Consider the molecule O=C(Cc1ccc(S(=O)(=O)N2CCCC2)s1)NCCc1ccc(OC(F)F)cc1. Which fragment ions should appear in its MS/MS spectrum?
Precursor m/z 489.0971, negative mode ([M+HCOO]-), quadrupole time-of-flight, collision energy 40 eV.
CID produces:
Mid, 5-30%: 94.9958 [C5H3S-] / 110.0066 [C5H4NS-] / 138.0021 [C6H4NOS-] / 443.0917 [C19H21F2N2O4S2-]. High, 30-100%: 134.0283 [C4H8NO2S-] / 230.0311 [C9H12NO2S2-] / 308.0560 [C15H12F2NO2S-].
